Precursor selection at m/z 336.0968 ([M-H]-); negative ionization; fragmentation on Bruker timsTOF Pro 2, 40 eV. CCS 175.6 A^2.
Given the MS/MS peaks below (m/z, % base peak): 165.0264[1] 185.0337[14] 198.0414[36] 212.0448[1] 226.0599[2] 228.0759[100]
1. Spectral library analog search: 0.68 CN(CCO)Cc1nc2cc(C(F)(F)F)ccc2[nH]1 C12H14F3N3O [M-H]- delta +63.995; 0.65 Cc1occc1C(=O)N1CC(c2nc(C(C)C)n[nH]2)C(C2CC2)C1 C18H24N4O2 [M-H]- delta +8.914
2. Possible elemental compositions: C16H14F3N3O2 (+0.8 ppm), C12H23Cl2F2NO3 (+5.3 ppm), C11H17F2N5O3S (+6.1 ppm); 73 CHNOPSFCl formulas within 10 ppm
3. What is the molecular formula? C16H14F3N3O2
4. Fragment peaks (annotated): 228.0759 C10H9F3N3-; 198.0414 C9H5F3N2-; 185.0337 C8H4F3N2-
5. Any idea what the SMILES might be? CN(Cc1nc2cc(C(F)(F)F)ccc2[nH]1)C(=O)Cc1ccoc1
